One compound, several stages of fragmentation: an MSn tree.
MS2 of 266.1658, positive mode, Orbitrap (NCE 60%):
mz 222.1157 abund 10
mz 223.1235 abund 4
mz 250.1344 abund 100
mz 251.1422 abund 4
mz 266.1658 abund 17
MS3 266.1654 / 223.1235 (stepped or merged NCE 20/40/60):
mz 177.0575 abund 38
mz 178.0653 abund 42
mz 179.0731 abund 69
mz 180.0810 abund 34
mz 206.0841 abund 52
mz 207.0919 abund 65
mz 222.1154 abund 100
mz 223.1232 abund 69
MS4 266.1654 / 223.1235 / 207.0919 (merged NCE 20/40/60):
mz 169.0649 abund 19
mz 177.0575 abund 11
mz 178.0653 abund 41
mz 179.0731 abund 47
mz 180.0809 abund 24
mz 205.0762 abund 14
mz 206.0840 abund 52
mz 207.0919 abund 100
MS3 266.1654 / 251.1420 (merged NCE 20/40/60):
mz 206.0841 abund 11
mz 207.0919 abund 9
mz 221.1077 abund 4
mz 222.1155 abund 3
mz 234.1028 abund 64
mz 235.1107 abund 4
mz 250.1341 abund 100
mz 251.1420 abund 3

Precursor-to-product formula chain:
C17H20N3+, minus C2H5N gives C15H15N2+, minus CH4 gives C14H11N2+
C17H20N3+, minus CH3 gives C16H17N3+
Give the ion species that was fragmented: [M+H]+
Formula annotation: C17H19N3
Proper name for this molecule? Acridine orange
2D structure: c1cc2cc3ccc(N(C)C)cc3nc2cc1N(C)C
